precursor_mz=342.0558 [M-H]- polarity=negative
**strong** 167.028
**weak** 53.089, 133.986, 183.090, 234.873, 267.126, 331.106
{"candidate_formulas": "C13H20ClF2NOS2 (-3.5 ppm), C15H18ClNO4S (-4.2 ppm), C16H13F4NOS (-6.8 ppm); 95 CHNOPSFCl formulas within 10 ppm", "formula": "C15H18ClNO4S", "fragments": "167.028 C9H8ClO-", "smiles": "O=C(NC1CCS(=O)(=O)CC1)C1CCOc2ccc(Cl)cc21", "instrument": "Bruker timsTOF Pro 2", "collision_energy": "40 eV", "ccs": "187.1"}
